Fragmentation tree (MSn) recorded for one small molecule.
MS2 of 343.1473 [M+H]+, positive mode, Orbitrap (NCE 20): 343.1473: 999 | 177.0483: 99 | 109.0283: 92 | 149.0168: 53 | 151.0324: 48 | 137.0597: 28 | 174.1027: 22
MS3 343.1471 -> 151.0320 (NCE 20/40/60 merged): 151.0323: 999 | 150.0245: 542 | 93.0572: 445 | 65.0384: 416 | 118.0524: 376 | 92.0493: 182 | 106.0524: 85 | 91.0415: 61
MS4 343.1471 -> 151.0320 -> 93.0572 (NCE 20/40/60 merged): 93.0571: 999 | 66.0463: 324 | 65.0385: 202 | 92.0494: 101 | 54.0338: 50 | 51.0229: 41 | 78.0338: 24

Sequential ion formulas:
C19H23N2O2S+ -(C12H16O2)-> C7H7N2S+
FORMULA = C19H22N2O2S
SMILES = O(c1ccc(OCCSc2nc3ccccc3[nH]2)cc1)C(C)CC
